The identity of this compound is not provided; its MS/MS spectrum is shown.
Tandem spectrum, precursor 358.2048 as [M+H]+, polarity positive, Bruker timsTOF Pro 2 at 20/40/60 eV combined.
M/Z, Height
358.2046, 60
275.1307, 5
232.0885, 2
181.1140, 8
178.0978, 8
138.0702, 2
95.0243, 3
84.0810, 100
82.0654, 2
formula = C19H24FN5O
smiles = O=C(c1ccn(C2CCCNC2)n1)N1CCN(c2ccc(F)cc2)CC1
